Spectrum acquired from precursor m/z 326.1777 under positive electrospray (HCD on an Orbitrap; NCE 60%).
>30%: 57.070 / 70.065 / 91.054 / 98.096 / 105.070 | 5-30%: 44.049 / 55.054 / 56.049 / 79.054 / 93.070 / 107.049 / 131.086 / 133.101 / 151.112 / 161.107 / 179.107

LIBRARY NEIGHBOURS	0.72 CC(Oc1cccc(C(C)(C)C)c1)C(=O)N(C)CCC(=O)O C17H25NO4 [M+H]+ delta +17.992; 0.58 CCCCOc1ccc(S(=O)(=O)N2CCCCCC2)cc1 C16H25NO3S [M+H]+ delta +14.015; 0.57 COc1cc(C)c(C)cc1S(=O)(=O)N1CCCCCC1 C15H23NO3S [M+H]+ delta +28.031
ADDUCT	[M+H]+
NEUTRAL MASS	325.1712
FORMULA	C17H27NO3S
DIAGNOSTIC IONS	57.070 = butyl cation
GROUPS	methoxy; sulfonamide; benzene ring
SMILES	COc1ccc(S(=O)(=O)N2CCCCCC2)cc1C(C)(C)C
